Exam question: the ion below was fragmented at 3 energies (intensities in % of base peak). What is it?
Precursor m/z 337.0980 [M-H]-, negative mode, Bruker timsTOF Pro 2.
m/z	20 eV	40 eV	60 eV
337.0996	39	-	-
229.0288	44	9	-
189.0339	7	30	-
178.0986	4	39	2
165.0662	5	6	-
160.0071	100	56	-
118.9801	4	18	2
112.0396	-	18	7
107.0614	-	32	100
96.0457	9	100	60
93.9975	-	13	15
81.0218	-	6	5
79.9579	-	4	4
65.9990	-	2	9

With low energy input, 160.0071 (C5H6NO3S-) is the prominent product ion; with high energy input, 107.0614 (C6H7N2-) is.
{"fragments": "229.0288 C8H9N2O4S-; 189.0339 C6H9N2O3S-; 178.0986 C9H12N3O-; 160.0071 C5H6NO3S-; 118.9801 C3H3O3S-; 107.0614 C6H7N2-; 96.0457 C5H6NO-; 93.9975 CH4NO2S-", "formula": "C14H18N4O4S", "smiles": "Cc1ccc(NC(=O)CN(C)S(=O)(=O)c2c(C)noc2C)nc1"}
